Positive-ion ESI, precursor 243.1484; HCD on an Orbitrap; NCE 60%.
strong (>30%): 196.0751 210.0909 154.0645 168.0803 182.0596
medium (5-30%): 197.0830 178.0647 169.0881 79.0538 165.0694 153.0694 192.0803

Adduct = [M+H]+
Formula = C15H18N2O
Groups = primary amine; pyridine
Smiles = CC=C1C2C=C(C)CC1(N)c1ccc(=O)[nH]c1C2
Name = Huperzine A
Main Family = Lycopodiaceae
